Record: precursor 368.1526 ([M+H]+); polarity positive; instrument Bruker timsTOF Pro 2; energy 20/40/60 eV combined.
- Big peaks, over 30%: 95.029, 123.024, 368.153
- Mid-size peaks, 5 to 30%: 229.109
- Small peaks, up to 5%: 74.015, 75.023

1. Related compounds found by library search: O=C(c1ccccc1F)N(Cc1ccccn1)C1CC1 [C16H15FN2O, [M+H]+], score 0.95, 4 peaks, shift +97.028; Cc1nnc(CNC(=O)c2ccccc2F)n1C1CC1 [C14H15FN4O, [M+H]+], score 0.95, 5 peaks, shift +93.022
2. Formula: C19H18FN5O2
3. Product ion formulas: 229.109 C12H13N4O+; 123.024 C7H4FO+; 95.029 C6H4F+; 75.023 C6H3+
4. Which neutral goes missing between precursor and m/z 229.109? C7H6FNO
5. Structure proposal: Cc1ccnc(-c2noc(C3CCCN(C(=O)c4ccc(F)cc4)C3)n2)n1
